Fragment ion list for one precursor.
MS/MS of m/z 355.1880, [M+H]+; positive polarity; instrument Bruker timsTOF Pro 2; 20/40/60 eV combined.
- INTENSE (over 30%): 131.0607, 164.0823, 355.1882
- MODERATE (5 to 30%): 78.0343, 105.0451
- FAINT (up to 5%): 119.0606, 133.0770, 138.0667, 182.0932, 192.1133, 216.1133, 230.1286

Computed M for [M+H]+: 355.1880 - 1.0073 = 354.1807
Formula: C18H22N6O2, +0.8 ppm, RDBE 11 (one of 51 candidates at 10 ppm).
Fragments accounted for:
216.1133 C12H14N3O+, loss of C6H9N3O
164.0823 C8H10N3O+, loss of C10H13N3O
131.0607 C8H7N2+, loss of C10H16N4O2
78.0343 C5H4N+, loss of C13H19N5O2
Suggested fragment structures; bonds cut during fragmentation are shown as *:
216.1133 *C1CN(Cc2cn3ccccc3n2)CCO1
164.0823 *CC(*)CNc1nccn(C)c1=O
131.0607 *Cc1cn2ccccc2n1
Our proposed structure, N(CC1CN(Cc2cn3ccccc3n2)CCO1)c1nccn(C)c1=O, matches the formula C18H22N6O2.
The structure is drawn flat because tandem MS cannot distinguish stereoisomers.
